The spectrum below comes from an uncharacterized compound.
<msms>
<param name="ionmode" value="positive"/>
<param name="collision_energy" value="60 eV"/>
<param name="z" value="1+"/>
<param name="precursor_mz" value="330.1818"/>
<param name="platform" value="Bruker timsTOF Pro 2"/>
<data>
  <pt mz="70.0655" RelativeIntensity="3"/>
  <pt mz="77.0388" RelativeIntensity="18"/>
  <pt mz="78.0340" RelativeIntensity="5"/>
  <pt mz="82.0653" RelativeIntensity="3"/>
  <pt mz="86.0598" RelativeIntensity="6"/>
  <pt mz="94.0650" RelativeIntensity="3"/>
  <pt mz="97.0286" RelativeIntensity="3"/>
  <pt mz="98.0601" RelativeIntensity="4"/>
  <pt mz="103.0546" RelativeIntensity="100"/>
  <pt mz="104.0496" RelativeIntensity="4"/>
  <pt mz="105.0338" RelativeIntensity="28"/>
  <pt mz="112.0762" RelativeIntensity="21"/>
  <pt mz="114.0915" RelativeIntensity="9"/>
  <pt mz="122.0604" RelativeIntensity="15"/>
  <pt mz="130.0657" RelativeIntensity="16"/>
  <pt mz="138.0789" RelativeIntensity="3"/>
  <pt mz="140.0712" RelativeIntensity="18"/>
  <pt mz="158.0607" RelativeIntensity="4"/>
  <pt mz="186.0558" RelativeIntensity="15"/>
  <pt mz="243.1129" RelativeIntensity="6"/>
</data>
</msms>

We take [M+H]+, so the intact neutral weighs 330.1818 - 1.0073 = 329.1745 Da.
How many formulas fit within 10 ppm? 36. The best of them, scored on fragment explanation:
C18H23N3O3 +1.8 ppm, 97%
C12H24N7O2P +4.9 ppm, 90%
C11H20FN9O2 +6.5 ppm, 91%
Formula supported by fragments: C18H23N3O3, +1.8 ppm, RDBE 9.
Reading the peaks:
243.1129 C14H15N2O2+, loss of morpholine (C4H9NO)
186.0558 C11H8NO2+, loss of C7H16N2O
140.0712 C7H10NO2+, loss of C11H14N2O
130.0657 C9H8N+, loss of C9H16N2O3
122.0604 C7H8NO+, loss of C11H16N2O2
114.0915 C6H12NO+, loss of C12H12N2O2
112.0762 C6H10NO+, loss of C12H14N2O2
86.0598 C4H8NO+, loss of C14H16N2O2
77.0388 C6H5+, loss of C12H19N3O3; phenyl
This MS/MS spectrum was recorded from CN(CCN1CCOCC1)C(=O)Cc1coc(-c2ccccc2)n1, which has the formula C18H23N3O3.
